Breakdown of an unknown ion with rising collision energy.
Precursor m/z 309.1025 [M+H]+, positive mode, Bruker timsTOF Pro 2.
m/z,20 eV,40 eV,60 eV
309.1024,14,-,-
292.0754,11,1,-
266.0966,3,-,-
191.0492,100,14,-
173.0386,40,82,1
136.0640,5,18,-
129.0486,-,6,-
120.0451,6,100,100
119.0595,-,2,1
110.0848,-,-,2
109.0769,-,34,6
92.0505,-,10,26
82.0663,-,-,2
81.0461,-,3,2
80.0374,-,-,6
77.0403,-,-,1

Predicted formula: C13H16N4O3S. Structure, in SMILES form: CCn1cc(S(=O)(=O)Nc2ccc(C(N)=O)cc2)nc1C. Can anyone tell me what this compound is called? 4-(1-ethyl-2-methyl-1H-imidazole-4-sulfonamido)benzamide.
